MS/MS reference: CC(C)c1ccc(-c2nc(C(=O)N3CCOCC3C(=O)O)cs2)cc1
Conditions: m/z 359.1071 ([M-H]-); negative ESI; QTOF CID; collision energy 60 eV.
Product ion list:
140.0172:3 170.0267:9 186.0368:4 202.0690:100 228.0822:3 228.0893:3 282.0485:6
Ion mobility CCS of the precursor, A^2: 257.2
